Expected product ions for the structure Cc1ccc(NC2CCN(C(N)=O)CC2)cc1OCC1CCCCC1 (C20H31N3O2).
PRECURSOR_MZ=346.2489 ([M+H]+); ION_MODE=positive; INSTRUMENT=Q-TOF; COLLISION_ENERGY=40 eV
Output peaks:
84.0810	137
110.0604	96
124.0762	71
127.0872	132
136.0762	104
149.0841	82
162.0921	57
204.1027	71
205.0981	349
245.1778	76
300.1962	54
301.1915	999
